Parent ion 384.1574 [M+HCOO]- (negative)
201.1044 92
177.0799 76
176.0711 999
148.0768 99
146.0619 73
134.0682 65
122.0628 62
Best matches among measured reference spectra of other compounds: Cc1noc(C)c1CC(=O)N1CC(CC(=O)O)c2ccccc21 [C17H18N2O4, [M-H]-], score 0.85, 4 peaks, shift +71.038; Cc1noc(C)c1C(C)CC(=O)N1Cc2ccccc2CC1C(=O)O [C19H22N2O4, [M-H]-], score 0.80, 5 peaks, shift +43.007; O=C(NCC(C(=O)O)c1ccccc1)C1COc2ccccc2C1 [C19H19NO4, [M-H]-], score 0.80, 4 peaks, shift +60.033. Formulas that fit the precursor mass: C11H23ClFN7O2 (+1.8 ppm), C17H26NO4P (-2.2 ppm), C19H21N3O3 (+2.7 ppm); 44 CHNOPSFCl formulas within 10 ppm. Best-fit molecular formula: C19H21N3O3. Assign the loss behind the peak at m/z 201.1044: C8H9NO4. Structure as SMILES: CC(NC(=O)COc1cccc(N2CCCC2=O)c1)c1cccnc1. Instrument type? Bruker timsTOF Pro 2. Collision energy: 60 eV. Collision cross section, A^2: 188.4.
